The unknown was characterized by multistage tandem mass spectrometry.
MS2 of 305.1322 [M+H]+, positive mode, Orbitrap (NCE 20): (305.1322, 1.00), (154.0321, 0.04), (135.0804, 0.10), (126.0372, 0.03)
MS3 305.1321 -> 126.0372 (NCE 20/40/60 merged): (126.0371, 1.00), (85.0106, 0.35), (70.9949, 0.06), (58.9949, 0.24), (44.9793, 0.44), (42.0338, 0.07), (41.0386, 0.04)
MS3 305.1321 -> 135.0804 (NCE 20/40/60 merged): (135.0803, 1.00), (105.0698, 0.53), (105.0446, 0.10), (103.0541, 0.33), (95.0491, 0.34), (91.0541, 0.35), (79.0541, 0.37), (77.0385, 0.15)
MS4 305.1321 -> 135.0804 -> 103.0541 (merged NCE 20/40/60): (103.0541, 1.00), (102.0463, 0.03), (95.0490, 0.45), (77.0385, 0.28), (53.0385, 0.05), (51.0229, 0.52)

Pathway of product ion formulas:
C16H21N2O2S+ -(C10H13NO2)-> C6H8NS+
C16H21N2O2S+ -(C7H10N2OS)-> C9H11O+ -(CH4O)-> C8H7+
Which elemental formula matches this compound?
C16H20N2O2S
Q: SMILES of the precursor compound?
COc1ccc(CCNC(=O)Cc2sc(C)nc2C)cc1
